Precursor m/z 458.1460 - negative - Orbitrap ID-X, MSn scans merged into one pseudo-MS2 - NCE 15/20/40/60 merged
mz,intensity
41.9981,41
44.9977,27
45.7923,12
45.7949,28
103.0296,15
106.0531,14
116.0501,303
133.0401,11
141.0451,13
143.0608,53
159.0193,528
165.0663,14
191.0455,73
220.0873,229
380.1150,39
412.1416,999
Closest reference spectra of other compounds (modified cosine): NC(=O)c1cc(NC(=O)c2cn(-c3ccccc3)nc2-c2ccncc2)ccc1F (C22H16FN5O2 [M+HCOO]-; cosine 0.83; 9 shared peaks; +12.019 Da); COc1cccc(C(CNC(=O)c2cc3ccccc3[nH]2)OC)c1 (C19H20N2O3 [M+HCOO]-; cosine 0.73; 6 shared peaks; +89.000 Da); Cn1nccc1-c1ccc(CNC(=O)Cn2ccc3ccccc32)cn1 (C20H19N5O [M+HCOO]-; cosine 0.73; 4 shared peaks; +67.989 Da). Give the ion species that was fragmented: [M+HCOO]-. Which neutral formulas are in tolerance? C12H21F2N7O7 (+1.8 ppm), C23H19N5O3 (-2.4 ppm), C22H27Cl2F2N (-2.6 ppm), C12H25Cl2N9O3 (+5.0 ppm); 73 CHNOPSFCl formulas within 5 ppm. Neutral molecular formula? C23H19N5O3. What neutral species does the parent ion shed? CH2O2 (formic acid from the adduct) to 412.1416. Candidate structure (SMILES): COC(=O)Nc1ccc(NC(=O)c2cn(-c3ccccc3)nc2-c2cccnc2)cc1.
